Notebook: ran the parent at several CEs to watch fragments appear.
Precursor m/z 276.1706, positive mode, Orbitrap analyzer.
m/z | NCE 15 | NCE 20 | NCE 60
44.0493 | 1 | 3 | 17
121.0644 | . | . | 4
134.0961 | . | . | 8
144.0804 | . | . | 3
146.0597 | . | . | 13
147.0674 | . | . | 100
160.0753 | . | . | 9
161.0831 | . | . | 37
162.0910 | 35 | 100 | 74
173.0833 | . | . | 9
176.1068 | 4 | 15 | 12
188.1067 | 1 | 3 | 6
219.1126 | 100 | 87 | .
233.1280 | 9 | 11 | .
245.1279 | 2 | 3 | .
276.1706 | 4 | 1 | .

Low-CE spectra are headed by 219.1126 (C12H15N2O2+); high-CE spectra are headed by 147.0674 (C9H9NO+).
Q: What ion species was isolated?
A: [M+H]+
Q: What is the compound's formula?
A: C15H21N3O2
Q: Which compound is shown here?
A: physostigmine
Q: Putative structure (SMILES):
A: CNC(=O)Oc1ccc2c(c1)C1(C)CCN(C)C1N2C
Q: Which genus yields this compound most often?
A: Streptomyces
